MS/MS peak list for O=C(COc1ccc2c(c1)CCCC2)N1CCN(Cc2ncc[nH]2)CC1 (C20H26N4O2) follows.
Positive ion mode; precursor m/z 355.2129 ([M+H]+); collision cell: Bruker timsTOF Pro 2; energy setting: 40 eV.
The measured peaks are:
**HIGH (> 30 %)** 87.092 [C4H11N2+] 99.092 [C5H11N2+] 161.096 [C11H13O+] 232.134 [C14H18NO2+] 275.176 [C16H23N2O2+] 287.176 [C17H23N2O2+]
**MID (5–30 %)** 70.065 [C4H8N+] 81.045 [C4H5N2+] 84.069 [C4H8N2+] 85.076 [C4H9N2+] 97.077 [C5H9N2+] 111.092 [C6H11N2+] 131.086 [C10H11+] 140.095 [C7H12N2O+] 244.134 [C15H18NO2+] 257.165 [C16H21N2O+]
